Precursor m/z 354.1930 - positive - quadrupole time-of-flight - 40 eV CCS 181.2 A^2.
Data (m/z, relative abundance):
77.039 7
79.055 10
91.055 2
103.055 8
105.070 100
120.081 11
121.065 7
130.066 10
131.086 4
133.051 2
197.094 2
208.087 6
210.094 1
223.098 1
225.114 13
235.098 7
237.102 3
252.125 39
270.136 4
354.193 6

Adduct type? [M+H]+
Molecular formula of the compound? C19H23N5O2
Assigned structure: Cn1cc2c(NCc3cccc(COC4CCOCC4)c3)ncnc2n1
Title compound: 2-methyl-N-({3-[(oxan-4-yloxy)methyl]phenyl}methyl)-2H-pyrazolo[3,4-d]pyrimidin-4-amine
